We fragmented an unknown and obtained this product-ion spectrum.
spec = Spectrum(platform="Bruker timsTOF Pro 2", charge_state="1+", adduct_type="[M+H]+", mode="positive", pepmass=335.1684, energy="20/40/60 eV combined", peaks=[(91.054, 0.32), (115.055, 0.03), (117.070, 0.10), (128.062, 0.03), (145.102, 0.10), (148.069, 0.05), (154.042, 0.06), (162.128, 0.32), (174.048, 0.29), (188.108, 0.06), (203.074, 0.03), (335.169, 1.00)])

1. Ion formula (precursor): C17H21F2N4O+
2. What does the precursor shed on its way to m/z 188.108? C5H7F2N3
3. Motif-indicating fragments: 91.054 = benzyl/tropylium
4. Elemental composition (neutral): C17H20F2N4O
5. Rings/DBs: 9
6. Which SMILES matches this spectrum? O=C(Nc1ccn(CC(F)F)n1)N1CCCC1Cc1ccccc1
